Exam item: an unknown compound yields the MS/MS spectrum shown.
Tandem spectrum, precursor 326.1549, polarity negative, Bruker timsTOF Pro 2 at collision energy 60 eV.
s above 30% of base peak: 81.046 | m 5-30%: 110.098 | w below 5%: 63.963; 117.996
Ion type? [M-H]-
Provide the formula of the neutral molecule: C15H25N3O3S
Identify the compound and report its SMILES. CCC(CC)n1nc(C)cc1C(=O)NC1CCS(=O)(=O)CC1
Known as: N-(1,1-dioxo-1lambda6-thian-4-yl)-3-methyl-1-(pentan-3-yl)-1H-pyrazole-5-carboxamide
